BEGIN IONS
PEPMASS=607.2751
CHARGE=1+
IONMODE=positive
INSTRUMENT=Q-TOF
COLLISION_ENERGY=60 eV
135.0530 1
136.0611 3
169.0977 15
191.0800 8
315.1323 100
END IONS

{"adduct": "[2M+Na]+", "neutral_mass": "292.1423", "formula": "C15H20N2O4", "precursor_ion": "C30H40N4NaO8+", "fragments": "315.1323 C15H20N2NaO4+; 191.0800 C8H12N2NaO2+; 169.0977 C8H13N2O2+", "smiles": "CCN1CCN(CCOc2cccc(OC)c2)C(=O)C1=O"}
